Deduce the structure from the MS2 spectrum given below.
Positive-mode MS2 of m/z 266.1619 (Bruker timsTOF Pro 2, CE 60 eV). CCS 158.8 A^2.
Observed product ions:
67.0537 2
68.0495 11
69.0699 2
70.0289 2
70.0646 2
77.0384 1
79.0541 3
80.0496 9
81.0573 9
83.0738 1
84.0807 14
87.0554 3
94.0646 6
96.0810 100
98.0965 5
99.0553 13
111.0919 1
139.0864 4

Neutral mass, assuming [M+H]+: 266.1619 - 1.0073 = 265.1546 Da.
8 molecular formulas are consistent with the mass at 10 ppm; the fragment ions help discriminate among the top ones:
C9H20FN5O3 -1.5 ppm, 88%
C12H19N5O2 +2.8 ppm, 100%
C7H20ClN9 +6.0 ppm, 88%
With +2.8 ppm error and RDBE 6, C12H19N5O2 fits the fragments better than the alternatives.
Which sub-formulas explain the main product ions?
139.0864 C7H11N2O+, loss of C5H9N3O
99.0553 C4H7N2O+, loss of C8H13N3O
98.0965 C6H12N+, loss of C6H8N4O2
96.0810 C6H10N+, loss of C6H10N4O2
94.0646 C6H8N+, loss of C6H12N4O2
84.0807 C5H10N+, loss of C7H10N4O2; tetrahydropyridinium (piperidine type)
81.0573 C5H7N+, loss of C7H13N4O2
80.0496 C5H6N+, loss of C7H14N4O2
68.0495 C4H6N+, loss of C8H14N4O2
Portions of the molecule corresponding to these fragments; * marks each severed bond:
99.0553 *Cc1nc(C)no1
98.0965 *CN1CCCC(*)C1
96.0810 *CN1CCCC(*)C1
94.0646 *CN1CCCC(*)C1
So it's Cc1noc(CN2CCCC(N3CCNC3=O)C2)n1, which fits C12H19N5O2.
Can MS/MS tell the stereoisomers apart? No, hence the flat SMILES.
